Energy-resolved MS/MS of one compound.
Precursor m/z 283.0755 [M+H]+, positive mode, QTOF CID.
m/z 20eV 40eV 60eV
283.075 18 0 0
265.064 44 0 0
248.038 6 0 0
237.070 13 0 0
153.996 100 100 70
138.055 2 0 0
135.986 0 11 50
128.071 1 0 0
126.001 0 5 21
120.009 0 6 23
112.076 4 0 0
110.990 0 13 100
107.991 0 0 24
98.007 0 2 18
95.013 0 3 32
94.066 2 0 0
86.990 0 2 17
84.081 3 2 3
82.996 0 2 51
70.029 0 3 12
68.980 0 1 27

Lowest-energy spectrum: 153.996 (C6H4NO2S+) on top. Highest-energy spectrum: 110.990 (C5H3OS+) on top.
Q: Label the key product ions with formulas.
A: 265.064 C12H13N2O3S+, 237.070 C11H13N2O2S+, 153.996 C6H4NO2S+, 135.986 C6H2NOS+, 126.001 C5H4NOS+, 110.990 C5H3OS+, 107.991 C5H2NS+, 98.007 C4H4NS+
Q: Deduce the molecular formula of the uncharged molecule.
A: C12H14N2O4S
Q: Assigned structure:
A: NC(=O)c1csc(C(=O)N2CCCC(C(=O)O)C2)c1
